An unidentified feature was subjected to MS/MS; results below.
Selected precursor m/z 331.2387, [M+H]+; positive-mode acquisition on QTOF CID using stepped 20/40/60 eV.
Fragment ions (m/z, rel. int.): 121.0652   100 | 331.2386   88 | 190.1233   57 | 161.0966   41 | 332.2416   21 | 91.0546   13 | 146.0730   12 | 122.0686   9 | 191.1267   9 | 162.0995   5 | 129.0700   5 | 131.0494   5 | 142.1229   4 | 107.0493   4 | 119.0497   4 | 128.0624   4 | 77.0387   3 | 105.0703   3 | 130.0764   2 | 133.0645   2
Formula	C20H30N2O2
Name	N-cyclohexyl-3-[2-(4-methoxyphenyl)pyrrolidin-1-yl]propanamide
Smiles	COc1ccc(C2CCCN2CCC(=O)NC2CCCCC2)cc1
